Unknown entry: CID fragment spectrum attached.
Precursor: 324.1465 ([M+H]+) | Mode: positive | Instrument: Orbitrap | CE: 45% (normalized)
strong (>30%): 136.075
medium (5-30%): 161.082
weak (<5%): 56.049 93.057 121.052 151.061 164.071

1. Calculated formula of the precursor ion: C17H18N5O2+
2. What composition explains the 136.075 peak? C8H10NO+
3. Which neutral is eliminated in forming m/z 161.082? C9H9NO2
4. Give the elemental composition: C17H17N5O2
5. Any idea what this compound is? 3-cyclopropyl-N-(4-methoxy-2-methylphenyl)-[1,2,4]triazolo[4,3-b]pyridazine-6-carboxamide
6. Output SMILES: n12nc(C(=O)Nc3ccc(OC)cc3C)ccc1nnc2C1CC1
